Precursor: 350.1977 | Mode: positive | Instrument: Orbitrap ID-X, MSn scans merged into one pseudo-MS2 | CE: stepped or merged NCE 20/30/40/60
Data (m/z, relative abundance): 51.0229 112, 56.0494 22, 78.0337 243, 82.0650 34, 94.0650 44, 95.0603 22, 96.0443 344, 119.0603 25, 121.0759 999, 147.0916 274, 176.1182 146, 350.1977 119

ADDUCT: [M+H]+
NEUTRAL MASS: 349.1903
FORMULA: C20H23N5O
FRAGMENTS: 147.0916 C9H11N2+; 121.0759 C7H9N2+; 96.0443 C5H6NO+
SMILES: O=C(CN1CCN(c2ccccn2)CC1)N1N=CCC1c1ccccc1
